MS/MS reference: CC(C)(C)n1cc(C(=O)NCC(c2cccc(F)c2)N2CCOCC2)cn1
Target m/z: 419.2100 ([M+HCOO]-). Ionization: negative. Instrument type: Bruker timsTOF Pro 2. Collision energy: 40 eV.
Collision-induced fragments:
30-100% at m/z 136.0563 / 194.0991.
5-30% at m/z 116.0484 / 166.0980 / 373.2003.
Ion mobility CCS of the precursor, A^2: 205.5
